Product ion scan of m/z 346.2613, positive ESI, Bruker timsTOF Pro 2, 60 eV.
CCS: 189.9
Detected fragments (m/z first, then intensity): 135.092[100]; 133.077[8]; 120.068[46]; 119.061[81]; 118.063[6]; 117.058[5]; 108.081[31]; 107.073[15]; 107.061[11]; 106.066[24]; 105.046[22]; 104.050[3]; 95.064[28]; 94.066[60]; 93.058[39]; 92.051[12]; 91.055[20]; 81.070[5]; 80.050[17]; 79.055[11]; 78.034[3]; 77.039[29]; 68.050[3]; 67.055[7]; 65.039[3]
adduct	[M+H]+
formula	C19H31N5O
smiles	Cn1ncc(CN2CCN(C(=O)NC3CCCCC3)CC2)c1C1CC1
